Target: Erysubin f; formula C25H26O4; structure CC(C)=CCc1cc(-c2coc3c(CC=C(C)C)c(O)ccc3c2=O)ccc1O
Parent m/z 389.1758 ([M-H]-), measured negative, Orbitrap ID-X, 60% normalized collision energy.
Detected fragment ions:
249.054 59 C16H9O3-
277.050 62 C17H9O4-
278.056 63 C17H10O4-
279.064 86 C17H11O4-
333.111 85 C21H17O4-
334.120 100 C21H18O4-
